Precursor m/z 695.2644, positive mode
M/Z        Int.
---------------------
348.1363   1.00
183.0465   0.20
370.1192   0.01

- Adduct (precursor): [2M+H]+
- Molecular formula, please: C17H18FN3O4
- Instrument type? Bruker timsTOF Pro 2
- Collision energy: 20 eV
- Collision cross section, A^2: 268.0
